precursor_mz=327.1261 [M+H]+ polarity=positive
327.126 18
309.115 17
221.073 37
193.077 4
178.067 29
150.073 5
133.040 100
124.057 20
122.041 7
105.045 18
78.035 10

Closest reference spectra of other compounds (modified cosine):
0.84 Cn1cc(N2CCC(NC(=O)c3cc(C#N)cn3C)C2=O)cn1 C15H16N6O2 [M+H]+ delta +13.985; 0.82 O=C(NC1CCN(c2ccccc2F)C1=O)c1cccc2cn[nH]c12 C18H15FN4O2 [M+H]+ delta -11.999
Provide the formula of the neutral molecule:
C17H15FN4O2
Precursor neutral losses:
H2O (water) to 309.115
Proposed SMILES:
c1cccc(F)c1N1CCC(NC(=O)c2cc(C#N)cn2C)C1=O
Compound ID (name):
4-cyano-N-[1-(2-fluorophenyl)-2-oxopyrrolidin-3-yl]-1-methyl-1H-pyrrole-2-carboxamide
MS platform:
Bruker timsTOF Pro 2
Energy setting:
stepped 20/40/60 eV
CCS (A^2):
257.3
